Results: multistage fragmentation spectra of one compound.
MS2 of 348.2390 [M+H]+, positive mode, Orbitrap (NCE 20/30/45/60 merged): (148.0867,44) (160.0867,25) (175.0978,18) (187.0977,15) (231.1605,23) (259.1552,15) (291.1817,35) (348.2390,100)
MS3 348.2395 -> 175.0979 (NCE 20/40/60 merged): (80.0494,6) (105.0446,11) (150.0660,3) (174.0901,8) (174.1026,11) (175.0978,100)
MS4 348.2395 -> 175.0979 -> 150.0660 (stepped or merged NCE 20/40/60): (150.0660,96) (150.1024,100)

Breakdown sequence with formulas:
C18H30N5O2+ -(C9H19NO2)-> C9H11N4+
formula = C18H29N5O2
smiles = CCC(C)(OC)C(=O)N1CCc2nc(N3CCN(C)CC3)ncc2C1
